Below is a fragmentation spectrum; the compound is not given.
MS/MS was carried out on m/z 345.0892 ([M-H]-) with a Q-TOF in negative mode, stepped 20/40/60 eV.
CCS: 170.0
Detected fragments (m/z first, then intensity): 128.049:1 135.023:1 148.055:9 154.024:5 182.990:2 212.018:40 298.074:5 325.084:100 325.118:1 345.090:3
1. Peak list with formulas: 325.084 C15H15F2N2O2S-; 298.074 C14H14F2NO2S-; 212.018 C9H7FNO2S-
2. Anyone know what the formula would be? C15H17F3N2O2S
3. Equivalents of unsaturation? 7
4. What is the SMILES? CN(C(C)(C#N)C1CC1)S(=O)(=O)c1ccc(CC(F)(F)F)cc1
